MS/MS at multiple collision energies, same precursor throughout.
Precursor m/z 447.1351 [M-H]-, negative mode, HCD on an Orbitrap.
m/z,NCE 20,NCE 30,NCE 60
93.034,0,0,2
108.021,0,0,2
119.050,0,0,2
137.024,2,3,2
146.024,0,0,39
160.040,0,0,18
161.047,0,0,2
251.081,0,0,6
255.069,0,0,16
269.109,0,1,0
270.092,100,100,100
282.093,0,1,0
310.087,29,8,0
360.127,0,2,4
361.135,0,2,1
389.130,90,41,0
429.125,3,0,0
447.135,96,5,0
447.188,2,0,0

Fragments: 389.130 C23H18FN2O3-; 160.040 C9H6NO2-; 146.024 C8H4NO2-
Formula: C25H21FN2O5
Smiles: O=C(COc1cccc2c1CCN(Cc1ccc(F)cc1)C2=O)Nc1ccc2c(c1)OCO2
